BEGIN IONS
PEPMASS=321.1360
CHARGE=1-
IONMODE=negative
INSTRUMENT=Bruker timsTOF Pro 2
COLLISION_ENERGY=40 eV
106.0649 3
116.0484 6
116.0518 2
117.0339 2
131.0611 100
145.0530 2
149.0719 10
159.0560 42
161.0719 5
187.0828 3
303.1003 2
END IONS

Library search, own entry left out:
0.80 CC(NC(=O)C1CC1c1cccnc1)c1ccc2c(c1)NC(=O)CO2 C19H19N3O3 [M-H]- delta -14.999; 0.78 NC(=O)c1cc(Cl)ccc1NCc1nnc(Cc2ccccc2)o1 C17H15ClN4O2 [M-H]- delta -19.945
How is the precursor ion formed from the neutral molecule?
[M-H]-
Anyone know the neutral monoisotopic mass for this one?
322.1430
Formulas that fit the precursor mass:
C9H20FN8O2P (+0.6 ppm), C18H18N4O2 (+0.9 ppm), C15H24F2O3S (+5.8 ppm); 40 CHNOPSFCl formulas within 10 ppm
Give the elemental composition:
C18H18N4O2
Fragment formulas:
161.0719 C9H9N2O-; 159.0560 C9H7N2O-; 149.0719 C8H9N2O-; 131.0611 C8H7N2-; 106.0649 C7H8N-
SMILES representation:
Cc1cccc(NCc2nnc(Cc3ccccc3)o2)c1C(N)=O
Which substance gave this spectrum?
2-{[(5-benzyl-1,3,4-oxadiazol-2-yl)methyl]amino}-6-methylbenzamide
